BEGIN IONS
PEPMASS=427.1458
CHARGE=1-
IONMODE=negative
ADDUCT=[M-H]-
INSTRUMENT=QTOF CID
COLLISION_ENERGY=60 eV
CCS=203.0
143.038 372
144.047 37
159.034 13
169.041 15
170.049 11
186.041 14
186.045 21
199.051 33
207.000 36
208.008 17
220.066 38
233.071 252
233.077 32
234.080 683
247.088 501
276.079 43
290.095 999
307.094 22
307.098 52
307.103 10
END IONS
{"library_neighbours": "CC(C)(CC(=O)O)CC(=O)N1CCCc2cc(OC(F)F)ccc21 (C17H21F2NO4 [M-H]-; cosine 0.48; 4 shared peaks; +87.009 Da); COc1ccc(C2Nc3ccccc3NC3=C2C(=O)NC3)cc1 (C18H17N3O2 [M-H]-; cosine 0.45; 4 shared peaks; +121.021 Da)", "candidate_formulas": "C17H31F2N2O2PS2 (-0.4 ppm), C14H30ClN6O3PS (+1.1 ppm), C21H24N4O4S (+2.9 ppm), C15H26ClF5N2O4 (+6.9 ppm); 201 CHNOPSFCl formulas within 10 ppm", "formula": "C21H24N4O4S", "precursor_ion": "C21H23N4O4S-", "fragments": "290.095 C17H12N3O2-; 233.077 C12H13N2OS-; 144.047 C9H6NO-", "smiles": "CCN(CC)S(=O)(=O)c1ccc2nc(O)cc(C(=O)NCCc3ccccn3)c2c1", "name": "6-(diethylsulfamoyl)-2-hydroxy-N-[2-(pyridin-2-yl)ethyl]quinoline-4-carboxamide"}
